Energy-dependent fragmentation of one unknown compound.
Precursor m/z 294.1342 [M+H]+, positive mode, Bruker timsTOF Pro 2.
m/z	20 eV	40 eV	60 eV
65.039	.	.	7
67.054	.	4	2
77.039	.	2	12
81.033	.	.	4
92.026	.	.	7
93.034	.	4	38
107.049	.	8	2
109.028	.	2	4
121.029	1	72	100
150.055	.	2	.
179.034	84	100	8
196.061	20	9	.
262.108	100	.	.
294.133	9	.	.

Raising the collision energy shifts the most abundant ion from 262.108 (C14H16NO4+) to 121.029 (C7H5O2+).
Formula: C15H19NO5
Smiles: COC1CCCC1NC(=O)c1ccc(OCC(=O)O)cc1
